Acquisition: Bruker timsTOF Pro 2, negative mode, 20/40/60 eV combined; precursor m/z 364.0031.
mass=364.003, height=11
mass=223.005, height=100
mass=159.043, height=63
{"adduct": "[M-H]-", "formula": "C14H11ClF3NO3S", "fragments": "223.005 C8H6F3O2S-, 159.043 C8H6F3-", "rdbe": "8", "groups": "phenol; aniline nitrogen; sulfonamide; benzene ring; trifluoromethyl; aryl chloride", "smiles": "Cc1ccc(S(=O)(=O)Nc2c(O)cccc2Cl)cc1C(F)(F)F"}
